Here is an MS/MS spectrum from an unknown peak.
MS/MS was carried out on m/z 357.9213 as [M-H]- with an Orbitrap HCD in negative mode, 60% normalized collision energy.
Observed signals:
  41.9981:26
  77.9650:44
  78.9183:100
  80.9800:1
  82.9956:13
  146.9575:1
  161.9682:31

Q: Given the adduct [M-H]-, what is the neutral mass? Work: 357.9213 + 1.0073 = 358.9286 Da.
The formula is C12H10BrNO3S2 (+0.1 ppm, RDBE 8).
Fragment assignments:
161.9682 C4H4NO2S2-, loss of C8H5BrO
82.9956 C4H3S-, loss of C8H6BrNO3S
78.9183 Br-, loss of C12H9NO3S2; bromide
77.9650 NO2S-, loss of C12H9BrOS
41.9981 CNO-, loss of C11H9BrO2S2; cyanate
Fragment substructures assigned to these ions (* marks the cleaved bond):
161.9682 *NS(=O)(=O)c1cccs1
82.9956 *c1cccs1
77.9650 *NS(*)(=O)=O
ID: O=C(Cc1ccc(Br)cc1)NS(=O)(=O)c1cccs1  FORMULA: C12H10BrNO3S2
